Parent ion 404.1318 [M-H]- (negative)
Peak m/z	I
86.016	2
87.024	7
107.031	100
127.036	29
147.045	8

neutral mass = 405.1388
candidate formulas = C21H21F2NO5 (+0.7 ppm), C16H19N7O6 (-1.5 ppm), C16H19F4N5O3 (-8.2 ppm); 139 CHNOPSFCl formulas within 10 ppm
formula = C21H21F2NO5
fragments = 147.045 C9H7O2-, 127.036 C7H5F2-, 107.031 C7H4F-, 87.024 C7H3-
groups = carboxylic acid, amide, methoxy, benzene ring, aryl fluoride
smiles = COc1cc2c(cc1OC)C(CC(=O)O)N(C(=O)c1cc(F)c(C)cc1F)CC2
instrument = Bruker timsTOF Pro 2
collision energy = 60 eV
ccs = 196.8
